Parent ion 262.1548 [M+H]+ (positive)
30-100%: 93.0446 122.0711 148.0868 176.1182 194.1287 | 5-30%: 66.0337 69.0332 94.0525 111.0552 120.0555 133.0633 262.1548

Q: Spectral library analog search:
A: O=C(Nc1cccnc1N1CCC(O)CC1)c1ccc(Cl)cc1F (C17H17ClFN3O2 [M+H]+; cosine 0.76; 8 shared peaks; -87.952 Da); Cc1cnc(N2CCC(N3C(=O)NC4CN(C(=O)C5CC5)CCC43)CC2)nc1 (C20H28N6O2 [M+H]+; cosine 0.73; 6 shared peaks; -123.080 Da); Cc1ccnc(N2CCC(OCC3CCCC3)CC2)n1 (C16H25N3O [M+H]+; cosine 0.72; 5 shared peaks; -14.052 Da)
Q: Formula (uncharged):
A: C14H19N3O2
Q: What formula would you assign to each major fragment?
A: 194.1287 C10H16N3O+; 122.0711 C6H8N3+; 93.0446 C5H5N2+
Q: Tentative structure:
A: O=C(Nc1cccnc1N1CCC(O)CC1)C1CC1
Q: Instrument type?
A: Orbitrap ID-X, MSn scans merged into one pseudo-MS2
Q: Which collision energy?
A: stepped or merged NCE 20/30/40/60
